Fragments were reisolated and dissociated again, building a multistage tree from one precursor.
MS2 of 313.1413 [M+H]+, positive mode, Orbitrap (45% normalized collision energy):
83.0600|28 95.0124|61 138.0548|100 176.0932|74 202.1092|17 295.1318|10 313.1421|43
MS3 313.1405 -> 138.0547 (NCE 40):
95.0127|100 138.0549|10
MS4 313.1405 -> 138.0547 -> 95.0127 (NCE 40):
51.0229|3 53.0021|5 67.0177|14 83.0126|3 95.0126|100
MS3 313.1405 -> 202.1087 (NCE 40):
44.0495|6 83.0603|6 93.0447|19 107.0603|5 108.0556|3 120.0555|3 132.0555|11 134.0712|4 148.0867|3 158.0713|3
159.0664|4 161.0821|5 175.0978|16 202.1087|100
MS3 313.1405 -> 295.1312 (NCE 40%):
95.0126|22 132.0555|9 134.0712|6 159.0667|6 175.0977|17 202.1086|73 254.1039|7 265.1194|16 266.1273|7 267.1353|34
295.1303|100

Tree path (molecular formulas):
C15H17N6O2+ -(C8H9N5)-> C7H8NO2+ -(C2H5N)-> C5H3O2+
C15H17N6O2+ -(C5H5NO2)-> C10H12N5+
C15H17N6O2+ -(H2O)-> C15H15N6O+
FORMULA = C15H16N6O2
SMILES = Cc1nccn1-c1cc(NCCNC(=O)c2ccco2)ncn1
